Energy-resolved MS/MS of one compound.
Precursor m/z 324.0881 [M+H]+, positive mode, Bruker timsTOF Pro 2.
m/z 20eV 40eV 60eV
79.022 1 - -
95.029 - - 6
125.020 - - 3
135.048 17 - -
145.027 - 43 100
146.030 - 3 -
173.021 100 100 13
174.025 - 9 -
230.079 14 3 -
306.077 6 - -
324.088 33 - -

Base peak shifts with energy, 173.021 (C8H4F3O+) first, then 145.027 (C7H4F3+) at the top of the ramp.
- Empirical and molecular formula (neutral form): C13H16F3NO3S
- Deduced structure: c1cc(C(=O)NC(C)CS(=O)(=O)CC)ccc1C(F)(F)F
- Known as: N-[1-(ethanesulfonyl)propan-2-yl]-4-(trifluoromethyl)benzamide
